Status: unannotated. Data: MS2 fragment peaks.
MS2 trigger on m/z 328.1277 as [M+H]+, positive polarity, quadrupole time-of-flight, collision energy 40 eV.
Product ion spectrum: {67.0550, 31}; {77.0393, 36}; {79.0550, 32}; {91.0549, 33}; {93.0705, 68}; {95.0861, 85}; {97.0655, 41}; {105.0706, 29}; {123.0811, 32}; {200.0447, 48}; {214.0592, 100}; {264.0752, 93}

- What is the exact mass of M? 327.1195
- Fragment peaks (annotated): 264.0752 C13H9F3N3+, 214.0592 C9H7F3N3+, 97.0655 C6H9O+, 95.0861 C7H11+, 67.0550 C5H7+
- Candidate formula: C15H16F3N3O2
- Total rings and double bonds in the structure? 8
- Annotated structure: c1(C#N)ccc(C(F)(F)F)nc1NC1CCOC2(CCOC2)C1
- Identity: 2-({2,6-dioxaspiro[4.5]decan-9-yl}amino)-6-(trifluoromethyl)pyridine-3-carbonitrile
